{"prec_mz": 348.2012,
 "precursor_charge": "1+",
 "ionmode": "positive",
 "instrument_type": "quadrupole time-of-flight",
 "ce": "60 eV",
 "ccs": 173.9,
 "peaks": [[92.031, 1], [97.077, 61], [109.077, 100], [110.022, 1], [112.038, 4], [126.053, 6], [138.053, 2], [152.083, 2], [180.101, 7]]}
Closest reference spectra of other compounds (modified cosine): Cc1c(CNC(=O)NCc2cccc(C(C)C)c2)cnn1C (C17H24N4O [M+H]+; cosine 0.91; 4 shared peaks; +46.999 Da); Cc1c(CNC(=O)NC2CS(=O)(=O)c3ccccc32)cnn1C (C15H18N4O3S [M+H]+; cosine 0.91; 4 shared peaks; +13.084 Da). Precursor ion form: [M+H]+. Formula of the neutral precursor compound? C15H24F3N5O. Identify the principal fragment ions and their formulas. 180.101 C8H13F3N+, 126.053 C4H7F3N+, 112.038 C3H5F3N+, 97.077 C5H9N2+. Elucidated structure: Cc1c(CNC(=O)NCC2CCN(CC(F)(F)F)CC2)cnn1C.
